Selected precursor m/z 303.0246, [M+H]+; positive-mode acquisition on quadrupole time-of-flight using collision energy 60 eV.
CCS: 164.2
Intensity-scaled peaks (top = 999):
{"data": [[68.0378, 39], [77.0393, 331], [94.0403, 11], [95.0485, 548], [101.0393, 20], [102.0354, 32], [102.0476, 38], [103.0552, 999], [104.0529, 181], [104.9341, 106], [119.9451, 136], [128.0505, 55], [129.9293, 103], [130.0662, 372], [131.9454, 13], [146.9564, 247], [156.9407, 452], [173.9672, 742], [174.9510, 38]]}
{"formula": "C13H11BrN4", "smiles": "c1nc(NC(C)c2ccc(C#N)cc2)ncc1Br"}
